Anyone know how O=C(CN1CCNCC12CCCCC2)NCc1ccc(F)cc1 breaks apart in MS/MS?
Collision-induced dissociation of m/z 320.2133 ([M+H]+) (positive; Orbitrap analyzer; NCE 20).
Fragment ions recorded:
large (above 30% of base peak): m/z 320.2128 [C18H27FN3O+]
medium (5-30%): m/z 138.1276 [C9H16N+] 167.1541 [C10H19N2+] 209.1084 [C11H14FN2O+] 226.1350 [C11H17FN3O+]
small (below 5%): m/z 195.1490 [C11H19N2O+]
